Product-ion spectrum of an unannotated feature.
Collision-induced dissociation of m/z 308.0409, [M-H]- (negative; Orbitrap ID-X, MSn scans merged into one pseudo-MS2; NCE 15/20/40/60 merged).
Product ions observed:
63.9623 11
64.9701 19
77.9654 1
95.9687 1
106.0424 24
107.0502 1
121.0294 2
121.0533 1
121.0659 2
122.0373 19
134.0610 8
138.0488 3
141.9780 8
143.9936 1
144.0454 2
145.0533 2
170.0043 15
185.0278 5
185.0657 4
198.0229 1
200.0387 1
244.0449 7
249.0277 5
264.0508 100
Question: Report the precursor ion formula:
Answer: C11H12F2NO5S-
Question: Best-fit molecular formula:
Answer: C11H13F2NO5S
Question: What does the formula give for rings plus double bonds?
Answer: 5
Question: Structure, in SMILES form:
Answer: COc1ccc(S(=O)(=O)NCC(F)F)c(CC(=O)O)c1
